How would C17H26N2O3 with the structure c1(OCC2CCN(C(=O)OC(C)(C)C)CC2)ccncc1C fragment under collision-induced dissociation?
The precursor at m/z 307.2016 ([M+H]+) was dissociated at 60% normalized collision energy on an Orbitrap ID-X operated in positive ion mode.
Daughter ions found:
tall (30-100%) | 98.096 [C6H12N+], 110.060 [C6H8NO+], 142.086 [C7H12NO2+]
medium (5-30%) | 56.049 [C3H6N+], 57.070 [C4H9+]
short (0-5%) | 44.049 [C2H6N+], 69.070 [C5H9+], 88.039 [C3H6NO2+], 239.131
